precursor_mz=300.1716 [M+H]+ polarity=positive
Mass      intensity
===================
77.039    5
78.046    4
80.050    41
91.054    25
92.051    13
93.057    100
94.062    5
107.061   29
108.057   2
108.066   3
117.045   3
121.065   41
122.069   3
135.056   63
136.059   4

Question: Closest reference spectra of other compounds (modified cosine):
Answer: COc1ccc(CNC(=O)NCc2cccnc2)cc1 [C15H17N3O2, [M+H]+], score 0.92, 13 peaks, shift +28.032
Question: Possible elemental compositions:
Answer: C10H21N9S (+0.9 ppm), C15H26NO3P (-2.4 ppm), C16H26ClNO2 (-3.0 ppm), C17H21N3O2 (+3.2 ppm); 22 CHNOPSFCl formulas within 10 ppm
Question: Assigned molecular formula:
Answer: C17H21N3O2
Question: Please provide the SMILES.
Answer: COc1cccc(CC(C)NC(=O)NCc2ccncc2)c1
Question: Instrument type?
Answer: Bruker timsTOF Pro 2
Question: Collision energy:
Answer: 60 eV
Question: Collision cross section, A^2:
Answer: 169.2
